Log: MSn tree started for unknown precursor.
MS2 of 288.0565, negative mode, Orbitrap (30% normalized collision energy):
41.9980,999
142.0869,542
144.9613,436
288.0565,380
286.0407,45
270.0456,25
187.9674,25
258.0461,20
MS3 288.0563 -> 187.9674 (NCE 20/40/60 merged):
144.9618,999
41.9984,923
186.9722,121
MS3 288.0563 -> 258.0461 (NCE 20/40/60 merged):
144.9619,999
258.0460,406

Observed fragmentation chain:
C13H16Cl2NO2- -(C6H12O)-> C7H4Cl2NO-
C13H16Cl2NO2- -(CH2O)-> C12H14Cl2NO-
adduct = [M-H]-
formula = C13H17Cl2NO2
smiles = CC(C)CC(CO)NC(=O)c1cc(Cl)cc(Cl)c1
